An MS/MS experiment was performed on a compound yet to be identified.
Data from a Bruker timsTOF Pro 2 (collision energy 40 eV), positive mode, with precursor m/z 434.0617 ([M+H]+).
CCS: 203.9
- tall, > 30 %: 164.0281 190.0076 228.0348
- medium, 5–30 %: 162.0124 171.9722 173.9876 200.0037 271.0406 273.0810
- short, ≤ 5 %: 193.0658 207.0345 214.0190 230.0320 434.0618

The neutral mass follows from [M+H]+ as 434.0617 - 1.0073 = 433.0544 Da.
Mass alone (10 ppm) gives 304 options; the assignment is C19H17Cl2N5OS, error +3.1 ppm, RDBE 13.
Subformula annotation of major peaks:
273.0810 C13H13N4OS+, loss of C6H5Cl2N
228.0348 C11H12Cl2N+, loss of C8H6N4OS
190.0076 C8H4N3OS+, loss of C11H14Cl2N2
164.0281 C7H6N3S+, loss of C12H12Cl2N2O
162.0124 C7H4N3S+, loss of C12H14Cl2N2O
Candidate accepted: O=C(NC1CCCN(c2ccc(Cl)cc2Cl)C1)c1cnc(-c2ncccn2)s1, C19H17Cl2N5OS.
